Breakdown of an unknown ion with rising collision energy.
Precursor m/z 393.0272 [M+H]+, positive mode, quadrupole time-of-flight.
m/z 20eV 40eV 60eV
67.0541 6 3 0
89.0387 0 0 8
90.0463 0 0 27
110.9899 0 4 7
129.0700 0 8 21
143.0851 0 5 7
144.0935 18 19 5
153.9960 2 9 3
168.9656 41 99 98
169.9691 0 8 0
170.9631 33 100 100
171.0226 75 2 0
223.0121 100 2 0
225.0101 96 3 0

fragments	223.0121 C11H12Br+, 168.9656 C7H6Br+, 144.0935 C11H12+
formula	C17H17BrN2O2S
smiles	NC(=O)c1csc(C(=O)NC(c2ccc(Br)cc2)C2CCC2)c1
